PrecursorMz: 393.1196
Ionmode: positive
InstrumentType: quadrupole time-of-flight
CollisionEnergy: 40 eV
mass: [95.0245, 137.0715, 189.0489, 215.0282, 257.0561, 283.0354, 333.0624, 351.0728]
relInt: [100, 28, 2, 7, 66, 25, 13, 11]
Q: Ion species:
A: [M+H]+
Q: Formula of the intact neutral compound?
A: C18H18F2N4O2S
Q: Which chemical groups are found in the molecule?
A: amide; benzene ring; pyrazole; thiazole
Q: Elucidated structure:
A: Cc1sc(NC(=O)c2ccnn2C(C)C)nc1-c1ccc(OC(F)F)cc1
